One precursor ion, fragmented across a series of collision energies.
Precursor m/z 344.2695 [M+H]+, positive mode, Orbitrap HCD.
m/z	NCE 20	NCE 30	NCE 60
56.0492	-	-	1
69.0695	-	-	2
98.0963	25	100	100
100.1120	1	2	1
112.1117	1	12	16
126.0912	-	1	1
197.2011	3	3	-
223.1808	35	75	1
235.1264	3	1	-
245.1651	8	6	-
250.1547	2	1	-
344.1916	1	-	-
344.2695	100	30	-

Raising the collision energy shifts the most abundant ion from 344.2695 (C21H34N3O+) to 98.0963 (C6H12N+).
fragments: 223.1808 C13H23N2O+; 112.1117 C7H14N+; 98.0963 C6H12N+
formula: C21H33N3O
smiles: Cc1cccc(NC(=O)N2CCC(CN3CCCC(C)C3)CC2)c1C
